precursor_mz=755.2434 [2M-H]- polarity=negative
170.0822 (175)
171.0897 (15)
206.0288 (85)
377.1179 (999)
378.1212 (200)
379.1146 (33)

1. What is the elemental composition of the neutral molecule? C18H22N2O5S
2. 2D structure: CC(C)(CNC(=O)CCNS(=O)(=O)c1ccc2ccccc2c1)C(=O)O
3. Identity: 2,2-dimethyl-3-[3-(naphthalene-2-sulfonamido)propanamido]propanoic acid
4. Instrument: Bruker timsTOF Pro 2
5. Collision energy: 40 eV
6. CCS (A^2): 252.8
